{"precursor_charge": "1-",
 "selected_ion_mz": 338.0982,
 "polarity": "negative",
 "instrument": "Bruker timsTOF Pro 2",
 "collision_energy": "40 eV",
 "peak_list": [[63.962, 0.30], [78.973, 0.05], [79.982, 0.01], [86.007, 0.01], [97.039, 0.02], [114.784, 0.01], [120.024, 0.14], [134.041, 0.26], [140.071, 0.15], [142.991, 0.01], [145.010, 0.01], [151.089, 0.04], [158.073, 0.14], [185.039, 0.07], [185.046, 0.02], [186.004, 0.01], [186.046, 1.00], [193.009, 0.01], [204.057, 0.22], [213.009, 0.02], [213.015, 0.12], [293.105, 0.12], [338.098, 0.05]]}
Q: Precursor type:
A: [M-H]-
Q: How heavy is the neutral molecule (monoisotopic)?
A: 339.1053
Q: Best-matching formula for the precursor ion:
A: C15H17FN3O3S-
Q: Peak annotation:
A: 213.015 C8H6FN2O2S-, 185.039 C7H9N2O2S-, 134.041 C8H5FN-, 78.973 HNO2S-, 63.962 O2S-
Q: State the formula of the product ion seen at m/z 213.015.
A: C8H6FN2O2S-
Q: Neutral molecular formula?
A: C15H18FN3O3S
Q: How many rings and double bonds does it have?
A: 8
Q: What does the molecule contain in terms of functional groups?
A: lactam; nitrile; sulfonamide; benzene ring; aryl fluoride
Q: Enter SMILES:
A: CC1(C)NC(=O)CCC1NS(=O)(=O)Cc1ccc(F)cc1C#N
